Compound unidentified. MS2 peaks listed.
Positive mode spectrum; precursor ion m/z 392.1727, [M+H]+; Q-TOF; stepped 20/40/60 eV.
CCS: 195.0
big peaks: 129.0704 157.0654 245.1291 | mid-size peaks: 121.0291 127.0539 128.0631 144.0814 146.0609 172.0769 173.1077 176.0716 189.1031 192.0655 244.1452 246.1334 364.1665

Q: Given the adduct [M+H]+, what is the neutral mass? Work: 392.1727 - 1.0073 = 391.1654 Da.
Q: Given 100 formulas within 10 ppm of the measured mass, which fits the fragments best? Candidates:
C18H22FN5O4 -0.4 ppm, 100%
C12H23FN9O3P +2.2 ppm, 100%
C21H21N5O3 +2.5 ppm, 100%
C12H26N9O2PS -3.5 ppm, 100%
Tied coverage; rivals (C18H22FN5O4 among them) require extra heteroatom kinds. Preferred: C21H21N5O3, +2.5 ppm, RDBE 14.
Which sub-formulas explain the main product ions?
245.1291 C14H17N2O2+, loss of C7H5N3O
189.1031 C11H13N2O+, loss of C10H9N3O2
157.0654 C11H9O+, loss of C10H13N5O2
129.0704 C10H9+, loss of C11H13N5O3
128.0631 C10H8+, loss of C11H14N5O3
Observed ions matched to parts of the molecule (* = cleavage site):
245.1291 *CCC(=O)N1CCc2c(CC(N)=O)cccc2C1
189.1031 *N1CCc2c(CC(N)=O)cccc2C1
It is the C21H21N5O3 compound drawn as O=C(N)Cc1cccc2c1CCN(C(=O)CCn1nnc3ccccc3c1=O)C2.
